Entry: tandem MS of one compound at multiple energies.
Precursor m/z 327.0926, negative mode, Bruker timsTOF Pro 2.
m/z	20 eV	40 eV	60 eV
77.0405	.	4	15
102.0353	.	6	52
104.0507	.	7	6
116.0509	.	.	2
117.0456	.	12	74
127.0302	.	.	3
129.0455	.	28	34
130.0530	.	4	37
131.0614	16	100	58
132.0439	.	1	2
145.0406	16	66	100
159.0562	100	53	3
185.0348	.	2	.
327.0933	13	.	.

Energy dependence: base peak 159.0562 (C9H7N2O-) at low CE -> 145.0406 (C8H5N2O-) at high CE.
- Adduct: [M-H]-
- Can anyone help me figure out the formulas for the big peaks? 159.0562 C9H7N2O-, 145.0406 C8H5N2O-, 131.0614 C8H7N2-, 130.0530 C8H6N2-, 117.0456 C7H5N2-
- Assigned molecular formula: C16H16N4O2S
- Identify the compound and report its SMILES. CCc1cnc(CNC(=O)Cn2c(=O)cnc3ccccc32)s1
- Name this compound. N-[(5-ethyl-1,3-thiazol-2-yl)methyl]-2-(2-oxo-1,2-dihydroquinoxalin-1-yl)acetamide
